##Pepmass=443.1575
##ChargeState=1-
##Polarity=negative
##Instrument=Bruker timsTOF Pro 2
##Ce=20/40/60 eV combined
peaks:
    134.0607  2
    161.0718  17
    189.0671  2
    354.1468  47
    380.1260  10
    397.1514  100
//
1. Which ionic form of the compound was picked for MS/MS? [M+HCOO]-
2. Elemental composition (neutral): C20H22N4O5
3. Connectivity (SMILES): COc1cc(OC)cc(N2CCC(NC(=O)c3cccc(NC(N)=O)c3)C2=O)c1
